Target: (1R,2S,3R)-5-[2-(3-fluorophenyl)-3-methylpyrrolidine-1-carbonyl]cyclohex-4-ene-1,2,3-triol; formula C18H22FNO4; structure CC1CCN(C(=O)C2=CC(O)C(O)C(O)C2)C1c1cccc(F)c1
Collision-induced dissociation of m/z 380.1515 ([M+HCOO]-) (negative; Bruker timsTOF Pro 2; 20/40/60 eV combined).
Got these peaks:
93.034=17
95.032=8
109.046=9
204.085=8
298.124=100
330.150=7
380.153=21
